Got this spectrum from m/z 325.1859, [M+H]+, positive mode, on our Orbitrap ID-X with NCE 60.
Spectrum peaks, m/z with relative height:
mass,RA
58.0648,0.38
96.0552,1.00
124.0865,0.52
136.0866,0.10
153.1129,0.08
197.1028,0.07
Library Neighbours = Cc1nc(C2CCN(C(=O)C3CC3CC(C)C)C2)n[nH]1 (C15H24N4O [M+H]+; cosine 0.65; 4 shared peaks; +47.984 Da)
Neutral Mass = 324.1798
Formula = C15H24N4O4
Precursor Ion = C15H25N4O4+
Fragments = 124.0865 C6H10N3+; 96.0552 C4H6N3+; 58.0648 C3H8N+
Groups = carbamate; pyrazole
Smiles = CCOC(=O)n1nc(N)c2c1C(C)(C)N(C(=O)OC(C)(C)C)C2
